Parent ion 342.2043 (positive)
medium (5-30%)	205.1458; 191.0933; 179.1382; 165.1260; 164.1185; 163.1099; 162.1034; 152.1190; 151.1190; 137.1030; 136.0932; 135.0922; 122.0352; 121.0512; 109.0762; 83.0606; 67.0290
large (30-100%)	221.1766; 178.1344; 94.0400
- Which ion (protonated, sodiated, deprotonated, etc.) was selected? [M+H]+
- Uncharged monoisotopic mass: 341.1964
- Which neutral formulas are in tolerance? C17H23N7O (+1.8 ppm), C12H23F4N7 (+5.6 ppm), C14H29F2N3O2S (+6.4 ppm), C10H28N7O4P (+8.7 ppm); 32 CHNOPSFCl formulas within 10 ppm
- What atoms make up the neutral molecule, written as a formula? C17H23N7O
- Which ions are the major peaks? 221.1766 C12H21N4+; 191.0933 C9H11N4O+; 178.1344 C10H16N3+; 164.1185 C9H14N3+; 162.1034 C9H12N3+; 152.1190 C8H14N3+; 122.0352 C5H4N3O+; 94.0400 C4H4N3+
- Which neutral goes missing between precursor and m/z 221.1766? C5H3N3O
- Identify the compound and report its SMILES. c1cnc(N)c(C(=O)N2CCN(c3cc(C)nc(C(C)C)n3)CC2)n1
- Instrument: Bruker timsTOF Pro 2
- Which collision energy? 60 eV
- CCS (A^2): 188.7
